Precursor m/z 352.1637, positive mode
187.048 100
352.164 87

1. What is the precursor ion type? [M+Na]+
2. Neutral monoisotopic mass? 329.1739
3. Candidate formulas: C11H29ClN5O2P (-0.8 ppm), C18H23N3O3 (+1.6 ppm), C14H27F3NO2P (+4.0 ppm), C12H24N7O2P (+4.8 ppm), C9H28N7O2PS (-5.5 ppm); 35 CHNOPSFCl formulas within 10 ppm
4. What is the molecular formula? C18H23N3O3
5. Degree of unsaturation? 9
6. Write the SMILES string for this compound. O=c1c(NC(=O)N2CCC(C)CC2c2ccco2)c(C)ccn1C
7. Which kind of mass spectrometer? Bruker timsTOF Pro 2
8. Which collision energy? 20/40/60 eV combined
9. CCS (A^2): 181.6
